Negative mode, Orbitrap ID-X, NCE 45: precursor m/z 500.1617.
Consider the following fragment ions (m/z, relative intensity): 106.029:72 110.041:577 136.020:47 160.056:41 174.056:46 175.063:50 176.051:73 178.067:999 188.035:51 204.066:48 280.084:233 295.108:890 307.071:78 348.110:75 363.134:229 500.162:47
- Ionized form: [M-H]-
- Provide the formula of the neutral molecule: C28H24FN3O5
- Can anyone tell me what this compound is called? Cabozantinib
- 2D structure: c1cc(Oc2ccnc3cc(OC)c(OC)cc23)ccc1NC(=O)C1(C(=O)Nc2ccc(F)cc2)CC1
